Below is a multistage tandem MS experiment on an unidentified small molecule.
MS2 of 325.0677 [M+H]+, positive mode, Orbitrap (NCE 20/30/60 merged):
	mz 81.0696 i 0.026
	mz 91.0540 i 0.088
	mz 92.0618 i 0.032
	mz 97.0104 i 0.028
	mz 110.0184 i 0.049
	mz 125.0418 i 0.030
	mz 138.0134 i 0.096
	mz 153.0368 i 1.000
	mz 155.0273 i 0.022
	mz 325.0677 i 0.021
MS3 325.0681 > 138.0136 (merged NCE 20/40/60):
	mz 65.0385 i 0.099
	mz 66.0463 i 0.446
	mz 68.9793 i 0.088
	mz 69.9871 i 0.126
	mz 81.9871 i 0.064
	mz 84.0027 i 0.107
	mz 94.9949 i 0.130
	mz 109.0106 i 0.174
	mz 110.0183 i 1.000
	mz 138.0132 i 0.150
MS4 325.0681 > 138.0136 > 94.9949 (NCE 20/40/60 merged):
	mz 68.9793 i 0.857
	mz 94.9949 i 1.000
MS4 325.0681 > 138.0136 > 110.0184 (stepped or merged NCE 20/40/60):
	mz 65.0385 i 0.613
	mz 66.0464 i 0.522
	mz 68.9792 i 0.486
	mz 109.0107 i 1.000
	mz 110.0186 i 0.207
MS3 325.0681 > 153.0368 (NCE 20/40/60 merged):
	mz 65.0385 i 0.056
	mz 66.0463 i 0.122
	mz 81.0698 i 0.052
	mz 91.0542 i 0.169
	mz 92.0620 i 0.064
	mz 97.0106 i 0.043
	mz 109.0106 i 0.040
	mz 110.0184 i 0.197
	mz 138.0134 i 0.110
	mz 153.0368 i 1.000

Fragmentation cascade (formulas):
C14H17N2O3S2+ -(C7H11N2O2S)-> C7H6OS+ -(C2H3O)-> C5H3S+
C14H17N2O3S2+ -(C7H11N2O2S)-> C7H6OS+ -(CO)-> C6H6S+
C14H17N2O3S2+ -(C6H8N2O2S)-> C8H9OS+
Question: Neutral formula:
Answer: C14H16N2O3S2
Question: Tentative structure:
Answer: c1c(C(=O)NCc2nc(C)c(C(=O)O)s2)sc(CC)c1C
